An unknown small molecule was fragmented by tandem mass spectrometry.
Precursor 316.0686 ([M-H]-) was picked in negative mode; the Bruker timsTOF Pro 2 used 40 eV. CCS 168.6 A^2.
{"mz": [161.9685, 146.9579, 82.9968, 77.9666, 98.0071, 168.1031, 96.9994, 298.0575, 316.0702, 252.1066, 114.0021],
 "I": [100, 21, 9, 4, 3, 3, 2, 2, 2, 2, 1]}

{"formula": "C13H19NO4S2", "smiles": "O=C(O)C1CCCCCCC1NS(=O)(=O)c1ccsc1"}
